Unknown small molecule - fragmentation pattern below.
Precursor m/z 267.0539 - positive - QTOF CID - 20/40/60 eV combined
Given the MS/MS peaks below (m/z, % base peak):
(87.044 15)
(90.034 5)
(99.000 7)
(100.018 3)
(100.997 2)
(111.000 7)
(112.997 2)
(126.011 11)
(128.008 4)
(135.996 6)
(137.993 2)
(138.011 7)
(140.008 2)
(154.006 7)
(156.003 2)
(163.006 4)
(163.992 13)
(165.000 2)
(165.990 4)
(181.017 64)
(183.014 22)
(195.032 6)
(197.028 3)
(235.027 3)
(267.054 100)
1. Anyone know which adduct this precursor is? [M+H]+
2. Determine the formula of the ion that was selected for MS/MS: C12H12ClN2O3+
3. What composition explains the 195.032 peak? C9H8ClN2O+
4. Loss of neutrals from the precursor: CH4O (methanol) to 235.027
5. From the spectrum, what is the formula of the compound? C12H11ClN2O3
6. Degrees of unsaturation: 8
7. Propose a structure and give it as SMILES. COC(=O)CCn1cnc2ccc(Cl)cc2c1=O
